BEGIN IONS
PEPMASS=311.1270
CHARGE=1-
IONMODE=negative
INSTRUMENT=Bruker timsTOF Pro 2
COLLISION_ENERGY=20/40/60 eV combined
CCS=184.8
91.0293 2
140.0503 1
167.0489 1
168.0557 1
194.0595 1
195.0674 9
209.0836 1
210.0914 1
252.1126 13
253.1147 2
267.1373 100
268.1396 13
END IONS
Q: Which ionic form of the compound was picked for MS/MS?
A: [M-H]-
Q: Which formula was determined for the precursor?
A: C15H15N6O2-
Q: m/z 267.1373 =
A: C14H15N6-
Q: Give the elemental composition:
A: C15H16N6O2
Q: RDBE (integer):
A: 11
Q: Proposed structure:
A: CCn1nncc1C=Cc1cc(C(=O)O)c2c(C)nn(C)c2n1
Q: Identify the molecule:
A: 6-[2-(1-ethyl-1H-1,2,3-triazol-5-yl)ethenyl]-1,3-dimethyl-1H-pyrazolo[3,4-b]pyridine-4-carboxylic acid
